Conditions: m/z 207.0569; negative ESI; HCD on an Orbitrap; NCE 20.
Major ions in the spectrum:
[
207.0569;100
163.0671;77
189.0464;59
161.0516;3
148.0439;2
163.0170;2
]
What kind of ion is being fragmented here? [M-H]-. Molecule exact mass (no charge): 208.0648. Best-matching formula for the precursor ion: C10H8FN2O2-. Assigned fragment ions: 189.0464 C10H6FN2O-; 163.0671 C9H8FN2-. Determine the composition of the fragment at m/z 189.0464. C10H6FN2O-. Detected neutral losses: H2O (water) to 189.0464; CO2 (carbon dioxide) to 163.0671. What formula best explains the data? C10H9FN2O2. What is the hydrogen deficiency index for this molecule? 7. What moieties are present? carboxylic acid; benzene ring; imidazole; aryl fluoride. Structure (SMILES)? O=C(O)CCc1nc2c(F)cccc2[nH]1.
